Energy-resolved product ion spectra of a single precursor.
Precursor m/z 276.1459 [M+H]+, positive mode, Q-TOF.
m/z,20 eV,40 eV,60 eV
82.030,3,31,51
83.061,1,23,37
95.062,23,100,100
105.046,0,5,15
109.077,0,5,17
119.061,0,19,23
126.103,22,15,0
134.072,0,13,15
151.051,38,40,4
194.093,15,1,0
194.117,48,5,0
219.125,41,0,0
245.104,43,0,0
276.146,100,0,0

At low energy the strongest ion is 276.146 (C13H18N5O2+), but at high energy 95.062 (C5H7N2+) outgrows it.
{"fragments": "245.104 C12H13N4O2+; 219.125 C11H15N4O+; 194.093 C9H12N3O2+; 151.051 C7H7N2O2+; 134.072 C7H8N3+; 126.103 C6H12N3+; 119.061 C7H7N2+; 109.077 C6H9N2+", "formula": "C13H17N5O2", "smiles": "CN1C(=O)CC(NCc2ccno2)C1c1ccnn1C"}
